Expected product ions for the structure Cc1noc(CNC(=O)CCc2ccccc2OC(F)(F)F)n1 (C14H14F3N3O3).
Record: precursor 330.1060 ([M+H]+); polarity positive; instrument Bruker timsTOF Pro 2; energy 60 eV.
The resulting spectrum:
dominant: 103.0551, 77.0390, 109.0457 | intermediate: 83.0296, 85.0402
